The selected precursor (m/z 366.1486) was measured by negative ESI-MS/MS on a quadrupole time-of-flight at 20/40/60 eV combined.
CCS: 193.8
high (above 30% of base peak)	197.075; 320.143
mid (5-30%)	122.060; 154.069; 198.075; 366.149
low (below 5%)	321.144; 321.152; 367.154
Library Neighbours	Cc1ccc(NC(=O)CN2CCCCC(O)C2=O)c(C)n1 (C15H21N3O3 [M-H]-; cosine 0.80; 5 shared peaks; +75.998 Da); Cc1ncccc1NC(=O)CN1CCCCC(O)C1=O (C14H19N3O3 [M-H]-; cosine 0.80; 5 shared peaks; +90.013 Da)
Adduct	[M+HCOO]-
Formula	C16H23N3O2S
Fragments	320.143 C16H22N3O2S-; 197.075 C9H13N2OS-; 154.069 C8H12NS-; 122.060 C7H8NO-
Neutral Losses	CH2O2 (formic acid from the adduct) to 320.143
Name	3-(1-cyclopropyl-5-oxopyrrolidin-3-yl)-1-[2-methyl-3-(thiophen-2-yl)propyl]urea
Smiles	CC(CNC(=O)NC1CC(=O)N(C2CC2)C1)Cc1cccs1
